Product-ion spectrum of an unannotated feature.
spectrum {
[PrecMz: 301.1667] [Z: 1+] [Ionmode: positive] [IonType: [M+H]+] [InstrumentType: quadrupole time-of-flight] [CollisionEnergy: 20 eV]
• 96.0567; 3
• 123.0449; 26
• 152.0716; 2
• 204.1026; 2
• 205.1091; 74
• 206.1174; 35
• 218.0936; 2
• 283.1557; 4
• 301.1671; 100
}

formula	C16H20N4O2
smiles	CCc1ccc(C(=O)N2CCC(Nc3cccnn3)CC2)o1
name	N-[1-(5-ethylfuran-2-carbonyl)piperidin-4-yl]pyridazin-3-amine
